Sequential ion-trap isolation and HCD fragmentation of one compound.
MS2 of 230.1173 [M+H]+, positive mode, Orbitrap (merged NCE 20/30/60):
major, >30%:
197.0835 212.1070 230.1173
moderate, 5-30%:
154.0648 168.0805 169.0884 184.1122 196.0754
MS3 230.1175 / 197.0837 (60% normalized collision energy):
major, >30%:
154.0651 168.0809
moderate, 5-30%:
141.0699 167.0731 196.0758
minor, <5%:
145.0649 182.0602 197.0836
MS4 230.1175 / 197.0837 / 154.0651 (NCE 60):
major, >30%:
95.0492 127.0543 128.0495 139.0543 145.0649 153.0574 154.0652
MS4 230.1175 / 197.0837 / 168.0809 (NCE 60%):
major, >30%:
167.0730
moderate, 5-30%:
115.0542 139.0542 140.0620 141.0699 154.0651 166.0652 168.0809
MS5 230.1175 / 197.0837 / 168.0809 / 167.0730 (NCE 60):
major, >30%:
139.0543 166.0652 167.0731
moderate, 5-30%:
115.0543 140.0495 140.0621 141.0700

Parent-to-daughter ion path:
C14H16NO2+, minus CH5O gives C13H11NO+, minus C2H3O gives C11H8N+
C14H16NO2+, minus CH5O gives C13H11NO+, minus CHO gives C12H10N+, minus H gives C12H9N+
{"formula": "C14H15NO2", "smiles": "c1cc(-n2c(C)ccc2C)c(C(=O)O)cc1C"}
